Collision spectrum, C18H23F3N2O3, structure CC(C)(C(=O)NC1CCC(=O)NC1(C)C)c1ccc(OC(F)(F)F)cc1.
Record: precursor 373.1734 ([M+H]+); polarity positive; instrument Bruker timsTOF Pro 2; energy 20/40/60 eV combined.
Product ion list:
Mz 84.081 Int 27 [C5H10N+] / Mz 109.045 Int 59 / Mz 125.108 Int 105 [C7H13N2+] / Mz 126.092 Int 311 [C7H12NO+] / Mz 143.119 Int 117 [C7H15N2O+] / Mz 175.037 Int 657 / Mz 203.069 Int 999 [C10H10F3O+] / Mz 356.150 Int 35 [C18H21F3NO3+] / Mz 373.175 Int 779 [C18H24F3N2O3+]
CCS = 186.5
